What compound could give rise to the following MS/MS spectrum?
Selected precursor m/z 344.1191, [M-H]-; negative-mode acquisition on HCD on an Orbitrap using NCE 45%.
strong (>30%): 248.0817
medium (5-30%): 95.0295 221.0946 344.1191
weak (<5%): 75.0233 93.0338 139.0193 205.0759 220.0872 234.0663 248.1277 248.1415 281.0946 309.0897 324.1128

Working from [M-H]-: M = 344.1191 + 1.0073 = 345.1264 Da.
formula_candidates=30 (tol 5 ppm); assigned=C21H16FN3O; error=-4.0 ppm; rdbe=15
Fragment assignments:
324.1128 C21H14N3O-, loss of hydrogen fluoride (FH)
248.0817 C15H10N3O-, loss of C6H5F
221.0946 C14H11N3-, loss of C7H4FO
95.0295 C6H4F-, loss of C15H11N3O
75.0233 C6H3-, loss of C15H12FN3O
What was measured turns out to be O=C(Nc1ccc(-c2nc3ccccc3[nH]2)cc1C)c1ccccc1F, i.e. C21H16FN3O.
